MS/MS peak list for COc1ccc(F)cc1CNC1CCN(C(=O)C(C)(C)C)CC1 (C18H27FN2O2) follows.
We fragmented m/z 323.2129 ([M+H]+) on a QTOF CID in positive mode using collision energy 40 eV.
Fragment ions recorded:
83.0298   6 C5H4F+,
91.0545   3 C7H7+,
109.0452   100 C7H6F+,
111.0609   17 C7H8F+,
137.0515   4,
139.0558   90 C8H8FO+
Collision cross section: 177.1
